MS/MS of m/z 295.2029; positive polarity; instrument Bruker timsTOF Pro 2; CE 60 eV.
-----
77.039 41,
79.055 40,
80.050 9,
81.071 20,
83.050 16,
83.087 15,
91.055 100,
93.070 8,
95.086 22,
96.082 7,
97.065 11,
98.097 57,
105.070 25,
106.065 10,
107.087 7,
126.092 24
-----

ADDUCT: [M+H]+
FORMULA: C16H26N2O3
SMILES: CCC1CCCN1C(=O)C(=O)NC1C2CCOC2C1(C)C
